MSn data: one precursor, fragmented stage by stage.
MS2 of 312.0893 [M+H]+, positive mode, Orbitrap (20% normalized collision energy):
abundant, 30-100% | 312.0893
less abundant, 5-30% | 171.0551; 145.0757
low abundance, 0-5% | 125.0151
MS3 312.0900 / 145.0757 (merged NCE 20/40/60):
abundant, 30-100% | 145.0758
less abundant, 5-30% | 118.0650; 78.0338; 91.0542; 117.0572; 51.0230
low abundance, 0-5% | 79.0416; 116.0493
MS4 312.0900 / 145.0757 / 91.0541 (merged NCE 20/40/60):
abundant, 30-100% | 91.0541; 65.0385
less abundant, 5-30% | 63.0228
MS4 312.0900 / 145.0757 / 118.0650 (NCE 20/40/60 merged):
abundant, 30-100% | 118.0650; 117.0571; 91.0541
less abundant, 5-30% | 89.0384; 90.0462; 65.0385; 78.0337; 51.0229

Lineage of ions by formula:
C17H15ClN3O+, minus C8H6ClNO gives C9H9N2+, minus C2H2N2 gives C7H7+
C17H15ClN3O+, minus C8H6ClNO gives C9H9N2+, minus CHN gives C8H8N+
1. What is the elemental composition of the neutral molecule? C17H14ClN3O
2. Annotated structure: O=C(NCc1cccc(Cl)c1)c1cccn1-c1cccnc1
3. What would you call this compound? N-[(3-CHLOROPHENYL)METHYL]-1-(PYRIDIN-3-YL)-1H-PYRROLE-2-CARBOXAMIDE
